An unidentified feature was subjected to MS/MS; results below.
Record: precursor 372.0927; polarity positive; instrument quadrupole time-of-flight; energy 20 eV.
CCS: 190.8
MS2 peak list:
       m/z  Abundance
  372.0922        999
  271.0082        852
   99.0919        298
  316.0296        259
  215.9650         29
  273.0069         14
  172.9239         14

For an [M+H]+ ion, the uncharged species has mass 372.0927 - 1.0073 = 371.0854 Da.
Allowing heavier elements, C15H22BrN3O3 fits at +2.6 ppm (RDBE 6).
Subformula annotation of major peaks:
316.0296 C11H15BrN3O3+, loss of butene (C4H8)
271.0082 C10H12BrN2O2+, loss of C5H11NO
99.0919 C5H11N2+, loss of C10H12BrNO3
Structural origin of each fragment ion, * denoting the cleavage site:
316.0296 *NC(=O)CN1CCN(C(=O)c2coc(Br)c2)CC1
271.0082 *CN1CCN(C(=O)c2coc(Br)c2)CC1
99.0919 *CN1CCN(*)CC1
All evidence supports C15H22BrN3O3 with the connectivity CC(C)(C)NC(=O)CN1CCN(C(=O)c2coc(Br)c2)CC1.
